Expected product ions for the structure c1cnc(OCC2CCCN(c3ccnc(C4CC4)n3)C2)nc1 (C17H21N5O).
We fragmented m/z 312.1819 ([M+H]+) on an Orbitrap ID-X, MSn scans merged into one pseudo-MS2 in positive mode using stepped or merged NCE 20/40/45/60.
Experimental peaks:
(162.1024, 100) / (312.1817, 78) / (216.1494, 45) / (119.0602, 44) / (112.1118, 30) / (188.1181, 19) / (82.0649, 14) / (92.0493, 13).
